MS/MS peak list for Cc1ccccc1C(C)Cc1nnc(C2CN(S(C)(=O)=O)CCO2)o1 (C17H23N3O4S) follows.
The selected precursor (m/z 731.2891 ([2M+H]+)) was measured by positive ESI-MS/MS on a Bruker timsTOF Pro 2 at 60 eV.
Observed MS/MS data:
(119.0854 100);(366.1484 90);(114.0554 13);(144.0799 11);(150.0233 8)
